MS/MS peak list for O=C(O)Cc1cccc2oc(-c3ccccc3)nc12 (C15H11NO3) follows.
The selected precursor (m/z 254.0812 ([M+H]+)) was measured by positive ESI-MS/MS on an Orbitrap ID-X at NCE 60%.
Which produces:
# abundant (>30%)
180.081 [C13H10N+]	208.076 [C14H10NO+]
# less abundant (5-30%)
152.062	153.070
# low abundance (<5%)
77.039 [C6H5+]	95.049	105.033
